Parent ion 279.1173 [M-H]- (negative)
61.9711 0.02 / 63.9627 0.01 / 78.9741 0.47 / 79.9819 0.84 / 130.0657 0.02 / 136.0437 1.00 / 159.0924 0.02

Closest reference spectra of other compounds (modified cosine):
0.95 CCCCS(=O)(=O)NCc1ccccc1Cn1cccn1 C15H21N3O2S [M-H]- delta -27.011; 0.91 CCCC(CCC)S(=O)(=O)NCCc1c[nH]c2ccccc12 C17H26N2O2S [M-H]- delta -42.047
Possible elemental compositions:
C14H20N2O2S (+0.1 ppm), C14H17F5 (-1.7 ppm), C11H21FN2O3S (-4.0 ppm), C11H22Cl2N4 (+8.7 ppm), C6H16F4N6O2 (-9.0 ppm); 25 CHNOPSFCl formulas within 10 ppm
Empirical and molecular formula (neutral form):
C14H20N2O2S
Assign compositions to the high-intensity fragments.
136.0437 C4H10NO2S-, 79.9819 H2NO2S-, 78.9741 HNO2S-
Structure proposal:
CCCCS(=O)(=O)NCCc1c[nH]c2ccccc12
MS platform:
Bruker timsTOF Pro 2
Which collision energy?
40 eV
CCS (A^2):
158.5
